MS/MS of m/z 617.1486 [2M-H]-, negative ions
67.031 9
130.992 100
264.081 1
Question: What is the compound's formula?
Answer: C13H15N3O4S
Question: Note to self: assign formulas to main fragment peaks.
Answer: 130.992 C3H3N2O2S-; 67.031 C3H3N2-
Question: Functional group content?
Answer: carboxylic acid, aniline nitrogen, sulfonamide, benzene ring, imidazole
Question: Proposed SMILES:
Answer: CC(C)(C(=O)O)c1ccc(NS(=O)(=O)c2cnc[nH]2)cc1
Question: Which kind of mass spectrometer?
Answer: Bruker timsTOF Pro 2
Question: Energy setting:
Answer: 60 eV
Question: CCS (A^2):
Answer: 231.6
